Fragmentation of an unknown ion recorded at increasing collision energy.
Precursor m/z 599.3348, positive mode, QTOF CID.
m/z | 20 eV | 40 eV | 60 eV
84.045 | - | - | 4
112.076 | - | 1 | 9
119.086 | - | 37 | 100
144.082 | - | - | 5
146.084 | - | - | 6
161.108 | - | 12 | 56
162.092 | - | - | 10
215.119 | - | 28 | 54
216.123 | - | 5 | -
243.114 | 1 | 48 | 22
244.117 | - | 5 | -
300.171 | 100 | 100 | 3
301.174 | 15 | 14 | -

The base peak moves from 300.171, C17H22N3O2+, at the lowest energy to 119.086, C9H11+, at the highest.
Question: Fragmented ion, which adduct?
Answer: [2M+H]+
Question: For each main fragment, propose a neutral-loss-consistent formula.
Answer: 300.171 C17H22N3O2+, 243.114 C14H15N2O2+, 215.119 C13H15N2O+, 161.108 C10H13N2+, 119.086 C9H11+
Question: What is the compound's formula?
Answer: C17H21N3O2
Question: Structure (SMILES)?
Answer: CCN1CC(c2nc(Cc3cc(C)ccc3C)no2)CC1=O
Question: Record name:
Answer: 4-{3-[(2,5-dimethylphenyl)methyl]-1,2,4-oxadiazol-5-yl}-1-ethylpyrrolidin-2-one
